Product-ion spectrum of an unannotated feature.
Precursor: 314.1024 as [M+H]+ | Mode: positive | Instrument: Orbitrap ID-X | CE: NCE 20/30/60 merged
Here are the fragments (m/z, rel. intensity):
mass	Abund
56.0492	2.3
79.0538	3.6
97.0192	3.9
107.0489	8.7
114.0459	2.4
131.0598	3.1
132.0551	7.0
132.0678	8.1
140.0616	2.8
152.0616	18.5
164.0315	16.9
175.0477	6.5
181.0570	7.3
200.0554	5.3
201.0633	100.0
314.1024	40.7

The [M+H]+ assignment implies a neutral mass of 314.1024 - 1.0073 = 313.0951 Da.
23 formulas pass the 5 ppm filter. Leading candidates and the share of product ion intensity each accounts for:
C13H11F4N5 +0.2 ppm, 96%
C15H17F2NO2S +1.0 ppm, 91%
C10H15N7O3S -1.9 ppm, 93%
C10H12F5N5O -3.4 ppm, 91%
For C13H11F4N5, m/z 181.0570 corresponds to C9H7F2N2+; C10H15N7O3S offers no such fragment.
Selected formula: C13H11F4N5 (error +0.2 ppm, RDBE 9).
Reading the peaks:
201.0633 C9H8F3N2+, loss of C4H4FN3
181.0570 C9H7F2N2+, loss of C4H5F2N3
175.0477 C7H6F3N2+, loss of C6H6FN3
164.0315 C9H4F2N+, loss of C4H8F2N4
152.0616 C7H7FN3+, loss of C6H5F3N2
132.0551 C7H6N3+, loss of C6H6F4N2
97.0192 C4H2FN2+, loss of C9H10F3N3
Bond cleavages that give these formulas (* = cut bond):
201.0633 *C1CN(c2cc(C(F)(F)F)ccn2)C1
152.0616 *CC(C*)Nc1ncncc1F
97.0192 *c1ncncc1F
Our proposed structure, Fc1cncnc1NC1CN(c2cc(C(F)(F)F)ccn2)C1, matches the formula C13H11F4N5.
Exact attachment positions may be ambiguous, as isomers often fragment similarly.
